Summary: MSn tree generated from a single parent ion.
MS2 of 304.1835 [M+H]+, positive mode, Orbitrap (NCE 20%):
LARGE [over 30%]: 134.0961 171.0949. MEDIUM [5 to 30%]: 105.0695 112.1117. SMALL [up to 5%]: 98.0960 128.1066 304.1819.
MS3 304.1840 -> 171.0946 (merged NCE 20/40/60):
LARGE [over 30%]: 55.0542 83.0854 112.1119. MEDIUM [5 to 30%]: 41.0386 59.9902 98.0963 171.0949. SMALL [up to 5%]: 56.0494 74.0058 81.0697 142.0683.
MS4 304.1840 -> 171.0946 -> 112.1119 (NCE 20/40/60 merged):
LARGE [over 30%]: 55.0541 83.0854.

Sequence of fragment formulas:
C17H26N3S+ -(C9H11N)-> C8H15N2S+ -(CHNS)-> C7H14N+
1. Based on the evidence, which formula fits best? C17H25N3S
2. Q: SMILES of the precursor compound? S=C1NCN(CCc2ccccc2)CN1C1CCCCC1
